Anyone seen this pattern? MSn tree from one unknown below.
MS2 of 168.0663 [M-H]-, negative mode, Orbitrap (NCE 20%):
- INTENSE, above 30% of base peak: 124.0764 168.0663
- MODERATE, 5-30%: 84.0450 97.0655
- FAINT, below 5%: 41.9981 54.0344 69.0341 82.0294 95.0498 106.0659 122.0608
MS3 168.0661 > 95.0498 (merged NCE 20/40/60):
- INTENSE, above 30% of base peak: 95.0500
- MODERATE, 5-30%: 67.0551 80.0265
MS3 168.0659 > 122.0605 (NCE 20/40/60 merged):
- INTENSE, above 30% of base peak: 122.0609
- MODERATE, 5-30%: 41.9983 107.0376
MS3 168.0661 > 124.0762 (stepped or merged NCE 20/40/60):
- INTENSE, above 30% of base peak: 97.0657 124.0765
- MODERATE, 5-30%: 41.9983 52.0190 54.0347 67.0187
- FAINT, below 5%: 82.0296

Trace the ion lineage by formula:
C8H10NO3- -(C2H3NO2)-> C6H7O-
C8H10NO3- -(CH2O2)-> C7H8NO-
C8H10NO3- -(CO2)-> C7H10NO-
Identify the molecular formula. C8H11NO3. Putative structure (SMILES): O=C(O)C1(C(=O)NC2CC2)CC1.
